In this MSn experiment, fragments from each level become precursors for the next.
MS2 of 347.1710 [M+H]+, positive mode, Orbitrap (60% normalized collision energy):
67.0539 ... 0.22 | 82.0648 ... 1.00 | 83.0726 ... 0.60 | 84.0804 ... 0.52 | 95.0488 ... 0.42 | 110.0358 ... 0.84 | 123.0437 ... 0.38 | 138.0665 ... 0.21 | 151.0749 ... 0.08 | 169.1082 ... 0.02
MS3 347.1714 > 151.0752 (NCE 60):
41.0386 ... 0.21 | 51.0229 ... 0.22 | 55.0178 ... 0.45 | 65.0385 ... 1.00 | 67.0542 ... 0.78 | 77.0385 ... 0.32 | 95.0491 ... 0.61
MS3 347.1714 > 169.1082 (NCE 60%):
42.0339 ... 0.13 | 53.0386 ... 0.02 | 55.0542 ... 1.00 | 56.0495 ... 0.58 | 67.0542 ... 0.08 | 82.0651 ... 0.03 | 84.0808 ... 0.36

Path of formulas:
C17H23N4O4+ -(C8H12N4O2)-> C9H11O2+
C17H23N4O4+ -(C10H10O3)-> C7H13N4O+
1. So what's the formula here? C17H22N4O4
2. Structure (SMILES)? CCOc1ccc(OCC(=O)N2CCC(n3cn[nH]c3=O)CC2)cc1
